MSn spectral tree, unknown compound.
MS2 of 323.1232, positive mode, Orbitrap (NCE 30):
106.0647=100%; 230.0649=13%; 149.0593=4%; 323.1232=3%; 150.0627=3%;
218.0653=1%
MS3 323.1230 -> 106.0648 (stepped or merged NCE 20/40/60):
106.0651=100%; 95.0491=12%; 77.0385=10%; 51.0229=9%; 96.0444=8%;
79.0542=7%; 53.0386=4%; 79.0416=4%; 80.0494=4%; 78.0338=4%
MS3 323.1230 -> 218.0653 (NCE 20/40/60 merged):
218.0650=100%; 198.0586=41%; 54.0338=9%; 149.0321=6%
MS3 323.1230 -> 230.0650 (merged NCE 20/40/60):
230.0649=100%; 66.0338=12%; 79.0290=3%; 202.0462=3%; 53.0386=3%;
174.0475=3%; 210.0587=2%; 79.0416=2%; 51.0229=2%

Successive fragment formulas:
C14H14F3N6+ -(C7H6F3N5)-> C7H8N+
C14H14F3N6+ -(C7H7N)-> C7H7F3N5+
C14H14F3N6+ -(C6H7N)-> C8H7F3N5+
Q: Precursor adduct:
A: [M+H]+
Q: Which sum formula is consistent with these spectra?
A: C14H13F3N6
Q: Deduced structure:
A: CN(CCc1ccncc1)c1ccc2nnc(C(F)(F)F)n2n1
